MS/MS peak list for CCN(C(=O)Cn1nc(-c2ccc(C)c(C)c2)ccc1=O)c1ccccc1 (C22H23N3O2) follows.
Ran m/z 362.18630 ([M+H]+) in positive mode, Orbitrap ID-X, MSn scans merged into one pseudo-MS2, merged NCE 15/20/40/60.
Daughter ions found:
105.06994=0.05 = C8H9+
129.06995=0.05
141.06996=0.03
142.07784=0.05
156.08087=0.05
157.08869=0.03
158.09655=0.06
169.07622=0.04 = C11H9N2+
170.08406=0.05 = C11H10N2+
185.08378=0.03
185.09640=0.07
185.10746=0.18 = C12H13N2+
197.07113=0.06 = C12H9N2O+
198.07902=0.10 = C12H10N2O+
213.10243=1.00 = C13H13N2O+
241.09729=0.52 = C14H13N2O2+
